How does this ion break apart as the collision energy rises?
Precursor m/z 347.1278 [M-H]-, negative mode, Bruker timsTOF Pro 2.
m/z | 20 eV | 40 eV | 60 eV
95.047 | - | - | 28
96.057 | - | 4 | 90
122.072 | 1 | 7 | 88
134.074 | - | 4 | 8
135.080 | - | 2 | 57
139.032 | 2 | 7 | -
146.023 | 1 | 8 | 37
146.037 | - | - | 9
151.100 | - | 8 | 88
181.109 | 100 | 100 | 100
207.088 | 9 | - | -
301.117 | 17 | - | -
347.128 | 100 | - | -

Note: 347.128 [C17H20ClN4O2-] is the top peak at low CE, replaced by 181.109 [C8H13N4O-] once the energy is high.
fragments: 181.109 C8H13N4O-; 151.100 C7H11N4-; 135.080 C9H11O-; 122.072 C6H8N3-; 96.057 C4H6N3-; 95.047 C4H5N3-
formula: C17H21ClN4O2
smiles: Cc1nnc(C2OCCC2CNC(=O)Cc2c(C)cccc2Cl)[nH]1
